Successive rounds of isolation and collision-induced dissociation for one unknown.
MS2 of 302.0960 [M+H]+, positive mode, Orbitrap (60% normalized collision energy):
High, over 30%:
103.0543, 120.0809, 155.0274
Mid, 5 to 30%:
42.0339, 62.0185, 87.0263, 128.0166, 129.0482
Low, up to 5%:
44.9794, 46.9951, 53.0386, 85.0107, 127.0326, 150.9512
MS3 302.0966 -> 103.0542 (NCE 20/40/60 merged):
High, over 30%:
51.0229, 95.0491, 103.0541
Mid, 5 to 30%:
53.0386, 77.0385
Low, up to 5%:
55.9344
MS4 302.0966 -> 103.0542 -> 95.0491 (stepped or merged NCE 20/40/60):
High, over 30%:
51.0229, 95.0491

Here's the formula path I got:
C15H16N3O2S+ -(C7H9N3O2S)-> C8H7+
formula	C15H15N3O2S
smiles	Cc1nc(N2C(=O)NC(C)(c3ccccc3)C2=O)sc1C
